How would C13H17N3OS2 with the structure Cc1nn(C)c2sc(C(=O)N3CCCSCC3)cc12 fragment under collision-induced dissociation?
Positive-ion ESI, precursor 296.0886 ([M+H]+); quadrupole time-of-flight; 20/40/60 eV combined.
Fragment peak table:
73.0109, 3 C3H5S+
88.0216, 2 C3H6NS+
101.0424, 6 C5H9S+
107.0610, 5
110.0063, 4 C5H4NS+
112.0219, 5 C5H6NS+
118.0528, 3
119.0605, 3
124.0225, 3 C6H6NS+
136.0224, 6 C7H6NS+
137.0198, 4
138.0237, 3 C6H6N2S+
144.0483, 4 C6H10NOS+
151.0331, 11 C7H7N2S+
153.0488, 5 C7H9N2S+
179.0281, 22 C8H7N2OS+
181.0432, 3 C8H9N2OS+
296.0892, 100 C13H18N3OS2+
